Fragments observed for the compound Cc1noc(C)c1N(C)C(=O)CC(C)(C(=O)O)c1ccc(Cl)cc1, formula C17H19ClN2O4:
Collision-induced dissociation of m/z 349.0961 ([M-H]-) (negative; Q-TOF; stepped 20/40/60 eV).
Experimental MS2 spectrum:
- SMALL PEAKS: 197.030
- MID-SIZE PEAKS: 179.028 [C10H8ClO-]; 210.069 [C11H13ClNO-]; 210.079 [C10H12NO4-]; 246.074; 264.080
- BIG PEAKS: 164.003 [C9H5ClO-]; 305.106 [C16H18ClN2O2-]
